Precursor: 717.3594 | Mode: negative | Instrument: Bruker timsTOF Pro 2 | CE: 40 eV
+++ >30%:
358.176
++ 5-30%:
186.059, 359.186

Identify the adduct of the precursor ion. [2M-H]-. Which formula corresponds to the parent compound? C19H25N3O4. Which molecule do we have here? 3-{4-[2-(2-oxo-1,2,3,4-tetrahydroquinolin-1-yl)acetyl]piperazin-1-yl}butanoic acid. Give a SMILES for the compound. CC(CC(=O)O)N1CCN(C(=O)CN2C(=O)CCc3ccccc32)CC1.
